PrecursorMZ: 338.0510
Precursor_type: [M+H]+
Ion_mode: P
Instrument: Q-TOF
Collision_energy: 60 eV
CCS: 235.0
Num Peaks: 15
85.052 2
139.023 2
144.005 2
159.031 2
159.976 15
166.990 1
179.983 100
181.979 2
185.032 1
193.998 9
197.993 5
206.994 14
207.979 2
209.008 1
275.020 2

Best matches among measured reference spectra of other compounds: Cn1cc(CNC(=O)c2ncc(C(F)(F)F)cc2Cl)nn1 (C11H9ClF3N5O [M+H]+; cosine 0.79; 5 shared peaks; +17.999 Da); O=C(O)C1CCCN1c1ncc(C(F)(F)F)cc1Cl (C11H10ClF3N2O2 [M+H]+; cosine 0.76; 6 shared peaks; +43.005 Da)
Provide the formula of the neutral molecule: C12H11ClF3N3O3
Proposed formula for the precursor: C12H12ClF3N3O3+
Functional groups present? amide; pyridine; trifluoromethyl; aryl chloride
Suggested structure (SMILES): NC(=O)C1(NC(=O)c2ncc(C(F)(F)F)cc2Cl)CCOC1
